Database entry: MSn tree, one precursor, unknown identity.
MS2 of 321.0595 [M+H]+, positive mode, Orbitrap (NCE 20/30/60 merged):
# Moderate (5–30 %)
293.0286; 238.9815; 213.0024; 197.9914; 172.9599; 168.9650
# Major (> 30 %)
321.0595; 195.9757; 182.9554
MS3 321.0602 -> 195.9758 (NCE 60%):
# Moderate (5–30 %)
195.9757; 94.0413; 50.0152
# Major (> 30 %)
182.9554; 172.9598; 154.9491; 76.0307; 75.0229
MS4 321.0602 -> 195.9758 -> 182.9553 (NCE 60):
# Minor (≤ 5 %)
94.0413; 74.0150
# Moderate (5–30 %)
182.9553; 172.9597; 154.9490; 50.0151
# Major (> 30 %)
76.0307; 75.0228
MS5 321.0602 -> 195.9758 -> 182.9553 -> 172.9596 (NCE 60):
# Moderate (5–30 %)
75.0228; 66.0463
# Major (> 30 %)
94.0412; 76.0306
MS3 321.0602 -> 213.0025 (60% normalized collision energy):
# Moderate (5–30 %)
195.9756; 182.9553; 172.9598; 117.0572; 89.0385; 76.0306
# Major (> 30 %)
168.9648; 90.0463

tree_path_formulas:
C15H18BrN2O+ -(C7H11NO)-> C8H7BrN+
C15H18BrN2O+ -(C7H8O)-> C8H10BrN2+
formula	C15H17BrN2O
smiles	CC(=NNC(=O)C1CC12CCC2)c1ccc(Br)cc1
